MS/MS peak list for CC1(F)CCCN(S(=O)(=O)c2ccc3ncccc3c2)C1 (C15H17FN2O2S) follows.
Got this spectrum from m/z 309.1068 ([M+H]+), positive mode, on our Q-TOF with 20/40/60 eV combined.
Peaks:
**major (over 30%)** 129.058,309.108
**moderate (5 to 30%)** 96.081,102.047,116.087,146.060,194.027
**minor (up to 5%)** 117.058,118.065,128.050,221.039,289.101
Collision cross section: 171.0
